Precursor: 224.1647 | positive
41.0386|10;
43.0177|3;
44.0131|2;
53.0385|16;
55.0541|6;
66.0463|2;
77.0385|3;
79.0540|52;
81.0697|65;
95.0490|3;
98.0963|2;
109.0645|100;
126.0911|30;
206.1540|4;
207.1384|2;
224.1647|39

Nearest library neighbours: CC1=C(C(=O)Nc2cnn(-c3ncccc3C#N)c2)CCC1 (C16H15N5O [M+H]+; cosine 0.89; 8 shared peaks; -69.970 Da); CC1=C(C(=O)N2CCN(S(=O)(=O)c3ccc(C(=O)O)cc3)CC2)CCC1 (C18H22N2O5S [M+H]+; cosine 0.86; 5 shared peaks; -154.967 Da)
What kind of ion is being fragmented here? [M+H-H2O]+
Which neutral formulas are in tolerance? C13H23NO3 (+0.8 ppm)
What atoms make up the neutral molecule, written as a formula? C13H23NO3
Class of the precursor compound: Fatty amides
What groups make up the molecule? amide; alcohol
Can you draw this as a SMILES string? CC=CC=C(C)C(=O)NC(CO)C(C)(O)CC
Instrument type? Orbitrap ID-X, MSn scans merged into one pseudo-MS2
CE: stepped or merged NCE 20/30/40/60
